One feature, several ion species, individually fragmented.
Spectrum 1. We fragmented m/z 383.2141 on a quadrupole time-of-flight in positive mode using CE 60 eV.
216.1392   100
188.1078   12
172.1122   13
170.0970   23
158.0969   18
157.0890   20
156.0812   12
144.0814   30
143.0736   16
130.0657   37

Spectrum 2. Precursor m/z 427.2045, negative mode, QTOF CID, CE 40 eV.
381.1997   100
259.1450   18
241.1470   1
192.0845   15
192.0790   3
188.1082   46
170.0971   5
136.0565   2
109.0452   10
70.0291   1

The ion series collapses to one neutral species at 382.2068 from 383.2141 as [M+H]+; 382.2063 from 427.2045 as [M+HCOO]-.
{"formula": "C23H27FN2O2", "fragments": "from the [M+HCOO]- precursor, 381.1997 C23H26FN2O2-; 259.1450 C15H19N2O2-; 192.0845 C11H11FNO-; 188.1082 C12H14NO-; 109.0452 C7H6F-", "smiles": "CC(C(=O)NCCc1ccc(F)cc1)N1CC2(CCOCC2)c2ccccc21"}
